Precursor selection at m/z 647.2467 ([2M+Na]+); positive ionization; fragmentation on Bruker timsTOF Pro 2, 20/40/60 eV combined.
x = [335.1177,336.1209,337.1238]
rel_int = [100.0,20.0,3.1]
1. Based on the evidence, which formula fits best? C15H18F2N2O3
2. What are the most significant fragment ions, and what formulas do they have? 335.1177 C15H18F2N2NaO3+
